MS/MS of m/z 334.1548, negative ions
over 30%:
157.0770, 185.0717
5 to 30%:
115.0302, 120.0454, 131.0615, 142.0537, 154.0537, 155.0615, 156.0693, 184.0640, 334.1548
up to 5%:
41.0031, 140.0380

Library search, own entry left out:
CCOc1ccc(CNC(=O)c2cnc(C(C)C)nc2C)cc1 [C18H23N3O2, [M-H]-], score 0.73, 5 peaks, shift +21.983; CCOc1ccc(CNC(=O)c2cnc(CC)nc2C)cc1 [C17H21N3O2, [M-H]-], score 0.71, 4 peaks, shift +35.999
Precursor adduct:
[M-H]-
Neutral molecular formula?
C20H21N3O2
Fragmentation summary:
185.0717 C11H9N2O-; 157.0770 C10H9N2-; 156.0693 C10H8N2-; 155.0615 C10H7N2-; 120.0454 C7H6NO-
Proposed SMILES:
CCOc1ccc(N2CC(c3nc4ccc(C)cc4[nH]3)CC2=O)cc1
Instrument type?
Orbitrap ID-X, MSn scans merged into one pseudo-MS2
Which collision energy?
stepped or merged NCE 20/40/45/60
